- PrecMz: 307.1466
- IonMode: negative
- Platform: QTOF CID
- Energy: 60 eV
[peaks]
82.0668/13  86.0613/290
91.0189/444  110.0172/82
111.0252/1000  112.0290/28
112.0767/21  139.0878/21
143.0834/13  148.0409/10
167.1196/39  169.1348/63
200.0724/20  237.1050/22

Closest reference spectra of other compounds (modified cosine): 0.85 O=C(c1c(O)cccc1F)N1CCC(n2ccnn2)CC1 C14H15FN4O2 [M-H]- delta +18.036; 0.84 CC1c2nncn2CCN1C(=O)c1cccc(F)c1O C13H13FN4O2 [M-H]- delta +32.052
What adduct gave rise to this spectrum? [M-H]-
Identify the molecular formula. C16H21FN2O3
Please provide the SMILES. CC(C)C(=O)NC1CCCN(C(=O)c2c(O)cccc2F)C1
Compound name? N-[1-(2-fluoro-6-hydroxybenzoyl)piperidin-3-yl]-2-methylpropanamide
